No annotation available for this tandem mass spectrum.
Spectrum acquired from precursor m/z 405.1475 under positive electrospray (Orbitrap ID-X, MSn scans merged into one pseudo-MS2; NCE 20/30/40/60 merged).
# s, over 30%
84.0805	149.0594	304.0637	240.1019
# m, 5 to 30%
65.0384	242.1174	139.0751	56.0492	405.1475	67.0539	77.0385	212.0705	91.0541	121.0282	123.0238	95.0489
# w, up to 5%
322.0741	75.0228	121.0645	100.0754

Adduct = [M+H]+
Precursor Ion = C20H25N2O5S+
Formula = C20H24N2O5S
Smiles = CCOc1cccc(C(=O)Nc2ccc(S(=O)(=O)NCC3CCCO3)cc2)c1
Name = 3-ethoxy-N-(4-{[(tetrahydro-2-furanylmethyl)amino]sulfonyl}phenyl)benzamide
